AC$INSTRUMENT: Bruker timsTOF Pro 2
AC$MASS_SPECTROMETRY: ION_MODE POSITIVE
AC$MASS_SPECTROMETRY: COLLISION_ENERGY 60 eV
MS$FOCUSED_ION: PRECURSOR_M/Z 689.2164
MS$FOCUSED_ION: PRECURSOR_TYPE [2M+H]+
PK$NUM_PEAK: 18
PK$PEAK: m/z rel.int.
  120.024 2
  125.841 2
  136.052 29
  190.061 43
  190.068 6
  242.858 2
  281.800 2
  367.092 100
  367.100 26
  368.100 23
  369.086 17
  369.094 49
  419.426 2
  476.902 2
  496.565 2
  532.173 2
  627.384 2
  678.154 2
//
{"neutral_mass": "344.1040", "formula": "C17H17ClN4O2", "rdbe": "11", "groups": "amide, benzene ring, pyridine, aryl chloride", "smiles": "c1cccc2nn(CCC(=O)N(C)Cc3ccc(Cl)cc3)c(=O)n12"}
